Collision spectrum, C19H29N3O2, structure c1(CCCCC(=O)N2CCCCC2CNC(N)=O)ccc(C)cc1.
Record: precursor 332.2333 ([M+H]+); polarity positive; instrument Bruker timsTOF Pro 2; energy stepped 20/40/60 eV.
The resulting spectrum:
98.0975	19
105.0709	19
131.0863	34
141.1030	100
175.1125	8
272.2017	16
289.2281	7
315.2076	64
